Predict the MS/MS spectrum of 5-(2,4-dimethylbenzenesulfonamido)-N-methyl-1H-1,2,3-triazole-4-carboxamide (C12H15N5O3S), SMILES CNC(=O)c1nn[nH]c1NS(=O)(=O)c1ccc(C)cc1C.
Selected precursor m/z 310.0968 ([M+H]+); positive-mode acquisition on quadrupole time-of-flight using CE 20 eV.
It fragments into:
>30% | 105.071	169.033
5-30% | 124.062	310.098
<5% | 79.055	103.055	125.043	133.077	153.037	204.019
